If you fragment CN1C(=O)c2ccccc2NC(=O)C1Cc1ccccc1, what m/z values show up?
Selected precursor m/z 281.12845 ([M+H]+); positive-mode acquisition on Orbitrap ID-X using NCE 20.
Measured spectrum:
Major, above 30% of base peak	281.12878 [C17H17N2O2+]
Moderate, 5-30%	120.04410 [C7H6NO+], 134.09615 [C9H12N+]
